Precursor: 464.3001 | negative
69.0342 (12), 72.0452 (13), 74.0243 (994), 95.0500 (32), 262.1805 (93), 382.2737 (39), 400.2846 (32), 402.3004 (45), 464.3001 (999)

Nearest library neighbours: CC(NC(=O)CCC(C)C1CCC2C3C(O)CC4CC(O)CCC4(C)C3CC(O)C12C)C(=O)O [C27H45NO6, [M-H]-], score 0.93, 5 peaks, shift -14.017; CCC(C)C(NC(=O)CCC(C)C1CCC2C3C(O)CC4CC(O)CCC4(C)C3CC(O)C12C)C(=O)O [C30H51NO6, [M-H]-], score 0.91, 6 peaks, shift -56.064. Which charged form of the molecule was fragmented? [M-H]-. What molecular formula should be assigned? C26H43NO6. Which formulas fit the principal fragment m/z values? 402.3004 C25H40NO3-, 262.1805 C16H24NO2-, 74.0243 C2H4NO2-. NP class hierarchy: Terpenoids / Steroids / Cholane steroids. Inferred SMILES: CC(CCC(=O)NCC(=O)O)C1CCC2C3C(O)CC4CC(O)CCC4(C)C3CC(O)C12C. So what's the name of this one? Glycocholic acid. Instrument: Orbitrap ID-X, MSn scans merged into one pseudo-MS2. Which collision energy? stepped or merged NCE 20/40/60.
